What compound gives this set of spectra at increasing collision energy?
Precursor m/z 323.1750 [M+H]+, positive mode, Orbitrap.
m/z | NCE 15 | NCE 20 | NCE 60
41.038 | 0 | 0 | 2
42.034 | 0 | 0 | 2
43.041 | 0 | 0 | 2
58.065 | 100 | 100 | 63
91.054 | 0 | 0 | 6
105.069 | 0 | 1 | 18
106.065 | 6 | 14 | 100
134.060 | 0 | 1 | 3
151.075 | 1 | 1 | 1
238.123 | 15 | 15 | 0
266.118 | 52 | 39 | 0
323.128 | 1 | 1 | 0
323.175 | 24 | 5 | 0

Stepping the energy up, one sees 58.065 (C3H8N+) lose its lead to 106.065 (C7H8N+).
FRAGMENTS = 266.118 C17H16NO2+, 238.123 C16H16NO+, 106.065 C7H8N+, 105.069 C8H9+, 58.065 C3H8N+
FORMULA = C20H22N2O2
SMILES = c1ccc(CCC(=O)Nc2ccc(CC(=O)NC3CC3)cc2)cc1
